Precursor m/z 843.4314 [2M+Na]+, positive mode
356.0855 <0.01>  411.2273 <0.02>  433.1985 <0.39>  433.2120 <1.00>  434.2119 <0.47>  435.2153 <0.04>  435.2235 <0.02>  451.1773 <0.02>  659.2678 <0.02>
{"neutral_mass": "410.2206", "formula": "C24H30N2O4", "instrument": "Bruker timsTOF Pro 2", "collision_energy": "20 eV", "ccs": "284.3"}
